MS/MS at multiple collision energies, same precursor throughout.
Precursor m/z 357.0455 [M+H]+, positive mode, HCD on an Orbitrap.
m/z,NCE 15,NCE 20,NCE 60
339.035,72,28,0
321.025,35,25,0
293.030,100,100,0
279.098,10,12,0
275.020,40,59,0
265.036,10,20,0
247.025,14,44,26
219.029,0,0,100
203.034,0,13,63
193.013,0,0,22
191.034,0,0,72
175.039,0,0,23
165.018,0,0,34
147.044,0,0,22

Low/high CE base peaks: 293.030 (C13H9O8+) / 219.029 (C11H7O5+).
{"fragments": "339.035 C14H11O10+, 321.025 C14H9O9+, 293.030 C13H9O8+, 275.020 C13H7O7+, 265.036 C12H9O7+, 247.025 C12H7O6+, 219.029 C11H7O5+, 203.034 C11H7O4+", "formula": "C14H12O11", "smiles": "C1(C(=O)O)OC(=O)c2cc(O)c(O)c(O)c2C1C(CC(=O)O)C(=O)O", "name": "(2R)-2-[(3S)-3-carboxy-5,6,7-trihydroxy-1-oxo-3,4-dihydro-1H-2-benzopyran-4-yl]butanedioic acid"}
